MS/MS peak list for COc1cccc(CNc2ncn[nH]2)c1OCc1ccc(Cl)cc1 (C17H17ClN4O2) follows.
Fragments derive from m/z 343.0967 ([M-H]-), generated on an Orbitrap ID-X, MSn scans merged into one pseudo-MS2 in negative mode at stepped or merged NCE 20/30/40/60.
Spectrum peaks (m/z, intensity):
<peak_list>
  <peak mz="65.0142" intensity="8"/>
  <peak mz="66.0094" intensity="7"/>
  <peak mz="82.0277" intensity="57"/>
  <peak mz="83.0355" intensity="4"/>
  <peak mz="93.0202" intensity="20"/>
  <peak mz="95.0355" intensity="5"/>
  <peak mz="115.0297" intensity="5"/>
  <peak mz="134.0242" intensity="20"/>
  <peak mz="147.0319" intensity="5"/>
  <peak mz="158.0353" intensity="19"/>
  <peak mz="159.0193" intensity="5"/>
  <peak mz="185.0460" intensity="100"/>
  <peak mz="186.0539" intensity="16"/>
  <peak mz="201.0410" intensity="17"/>
  <peak mz="201.0770" intensity="34"/>
  <peak mz="202.0488" intensity="7"/>
  <peak mz="203.0566" intensity="36"/>
  <peak mz="207.0431" intensity="15"/>
  <peak mz="217.0717" intensity="22"/>
  <peak mz="343.0940" intensity="10"/>
</peak_list>
